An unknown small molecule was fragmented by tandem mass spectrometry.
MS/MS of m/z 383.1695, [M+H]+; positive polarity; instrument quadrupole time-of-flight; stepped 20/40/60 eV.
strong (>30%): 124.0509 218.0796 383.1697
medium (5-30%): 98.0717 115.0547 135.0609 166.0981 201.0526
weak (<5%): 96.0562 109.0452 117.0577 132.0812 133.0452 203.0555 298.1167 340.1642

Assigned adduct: [M+H]+. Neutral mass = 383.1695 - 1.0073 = 382.1622 Da.
10 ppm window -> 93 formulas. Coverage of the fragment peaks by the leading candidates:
C19H25F2N2O2P +0.1 ppm, 100%
C11H21F3N10S -0.3 ppm, 99%
C13H19FN10O3 -0.9 ppm, 100%
C18H21F3N4O2 +1.5 ppm, 100%
C16H18N10O2 +2.1 ppm, 99%
Explained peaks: C18H21F3N4O2 ties C13H19FN10O3. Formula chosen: C18H21F3N4O2 (+1.5 ppm, RDBE 9).
Key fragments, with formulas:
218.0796 C10H11F3NO+, loss of C8H11N3O
201.0526 C10H8F3O+, loss of C8H14N4O
166.0981 C8H12N3O+, loss of C10H10F3NO
132.0812 C9H10N+, loss of C9H12F3N3O2
124.0509 C5H6N3O+, loss of C13H16F3NO
115.0547 C9H7+, loss of C9H15F3N4O2
98.0717 C4H8N3+, loss of C14H14F3NO2
Fragment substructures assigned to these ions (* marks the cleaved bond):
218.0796 *NC1(c2cccc(OC(F)(F)F)c2)CC1
201.0526 *C1(c2cccc(OC(F)(F)F)c2)CC1
166.0981 *C(=O)Nc1cc(C)n(C(C)C)n1
132.0812 *NC1(c2cccc(*)c2)CC1
Structure: Cc1cc(NC(=O)NC2(c3cccc(OC(F)(F)F)c3)CC2)nn1C(C)C (C18H21F3N4O2).
